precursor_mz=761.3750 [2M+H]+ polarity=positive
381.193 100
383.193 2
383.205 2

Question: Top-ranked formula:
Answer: C21H24N4O3
Question: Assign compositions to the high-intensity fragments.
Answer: 381.193 C21H25N4O3+
Question: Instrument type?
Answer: Bruker timsTOF Pro 2
Question: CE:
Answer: 20 eV
Question: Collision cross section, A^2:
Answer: 275.2
